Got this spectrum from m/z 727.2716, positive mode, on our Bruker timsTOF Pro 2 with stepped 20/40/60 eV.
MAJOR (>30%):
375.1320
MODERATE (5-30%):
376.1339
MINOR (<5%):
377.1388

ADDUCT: [2M+Na]+
FORMULA: C20H20N2O4
RDBE: 12
